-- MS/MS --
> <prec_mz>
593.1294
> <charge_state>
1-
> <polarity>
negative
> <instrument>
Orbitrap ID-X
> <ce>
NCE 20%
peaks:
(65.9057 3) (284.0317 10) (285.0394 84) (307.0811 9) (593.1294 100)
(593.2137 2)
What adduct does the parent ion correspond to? [M-H]-. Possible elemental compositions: C33H30ClF2O2PS (+1.0 ppm), C30H26O13 (-1.1 ppm), C18H33Cl2FN8O5S2 (-1.6 ppm), C21H34Cl2F5O7P (+4.6 ppm); 477 CHNOPSFCl formulas within 5 ppm. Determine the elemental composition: C30H26O13. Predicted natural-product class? Shikimates and Phenylpropanoids / Flavonoids / Flavonols. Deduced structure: O=C(C=Cc1ccc(O)cc1)OCC1OC(Oc2c(-c3ccc(O)cc3)oc3cc(O)cc(O)c3c2=O)C(O)C(O)C1O. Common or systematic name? Tiliroside. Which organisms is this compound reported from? Quercus ilex, Phlomoides spectabilis, Pteridium aquilinum, among others.
